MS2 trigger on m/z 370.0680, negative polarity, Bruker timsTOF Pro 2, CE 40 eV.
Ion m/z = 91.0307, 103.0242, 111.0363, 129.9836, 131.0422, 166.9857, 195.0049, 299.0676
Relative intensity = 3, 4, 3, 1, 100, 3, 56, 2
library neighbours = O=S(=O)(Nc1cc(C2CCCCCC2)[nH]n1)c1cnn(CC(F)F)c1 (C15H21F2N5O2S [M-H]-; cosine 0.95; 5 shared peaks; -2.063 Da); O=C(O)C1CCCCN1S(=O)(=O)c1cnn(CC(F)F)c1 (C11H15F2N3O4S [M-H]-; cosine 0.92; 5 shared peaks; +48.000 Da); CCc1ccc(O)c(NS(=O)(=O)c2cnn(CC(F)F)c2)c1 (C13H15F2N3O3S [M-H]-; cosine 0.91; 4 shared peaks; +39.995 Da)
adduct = [M-H]-
formula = C15H15F2N3O4S
fragments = 195.0049 C5H5F2N2O2S-; 131.0422 C5H5F2N2-; 111.0363 C5H4FN2-
smiles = O=C(O)C1CCN(S(=O)(=O)c2cnn(CC(F)F)c2)c2ccccc21
name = 1-{[1-(2,2-difluoroethyl)-1H-pyrazol-4-yl]sulfonyl}-1,2,3,4-tetrahydroquinoline-4-carboxylic acid
